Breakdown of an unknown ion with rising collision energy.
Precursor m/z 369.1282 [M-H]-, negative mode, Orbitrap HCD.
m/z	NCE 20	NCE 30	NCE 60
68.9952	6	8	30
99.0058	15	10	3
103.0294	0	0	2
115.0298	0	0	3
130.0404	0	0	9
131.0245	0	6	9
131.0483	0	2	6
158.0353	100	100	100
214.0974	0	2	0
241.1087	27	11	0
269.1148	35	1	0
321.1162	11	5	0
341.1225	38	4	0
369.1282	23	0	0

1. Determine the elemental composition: C15H17F3N6O2
2. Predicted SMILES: O=C(Nc1ccc(-n2cnnn2)cc1)N1CCCC(OCC(F)(F)F)C1
